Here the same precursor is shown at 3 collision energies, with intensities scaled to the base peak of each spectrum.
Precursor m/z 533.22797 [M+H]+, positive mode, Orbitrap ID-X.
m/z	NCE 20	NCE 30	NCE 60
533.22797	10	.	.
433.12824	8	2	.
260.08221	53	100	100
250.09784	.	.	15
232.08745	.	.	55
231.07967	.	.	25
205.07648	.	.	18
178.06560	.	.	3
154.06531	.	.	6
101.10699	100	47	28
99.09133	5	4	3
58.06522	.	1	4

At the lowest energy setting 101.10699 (C5H13N2+) is the base peak; at the highest, 260.08221 (C16H10N3O+) is.
Product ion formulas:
260.08221 C16H10N3O+, 232.08745 C15H10N3+, 101.10699 C5H13N2+
Deduce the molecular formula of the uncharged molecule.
C29H27F3N6O
Class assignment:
Benzenoids > Benzene and substituted derivatives > Anilides
What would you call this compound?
Ponatinib
Give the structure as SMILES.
c1(CN2CCN(C)CC2)ccc(NC(=O)c2ccc(C)c(C#Cc3cnc4cccnn34)c2)cc1C(F)(F)F
